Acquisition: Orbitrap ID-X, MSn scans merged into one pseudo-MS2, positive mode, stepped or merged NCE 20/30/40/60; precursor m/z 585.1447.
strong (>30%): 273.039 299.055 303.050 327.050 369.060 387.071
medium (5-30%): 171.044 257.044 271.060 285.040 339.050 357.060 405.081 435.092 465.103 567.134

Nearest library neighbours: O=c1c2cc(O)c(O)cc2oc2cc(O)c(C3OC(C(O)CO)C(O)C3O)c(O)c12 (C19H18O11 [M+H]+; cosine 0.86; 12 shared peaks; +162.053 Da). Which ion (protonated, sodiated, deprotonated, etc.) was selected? [M+H]+. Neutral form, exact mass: 584.1377. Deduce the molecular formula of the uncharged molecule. C25H28O16. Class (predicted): Organoheterocyclic compounds > Benzopyrans. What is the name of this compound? Neomangiferin. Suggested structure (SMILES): O=c1c2cc(OC3OC(CO)C(O)C(O)C3O)c(O)cc2oc2cc(O)c(C3OC(CO)C(O)C(O)C3O)c(O)c12. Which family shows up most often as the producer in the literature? Gentianaceae.
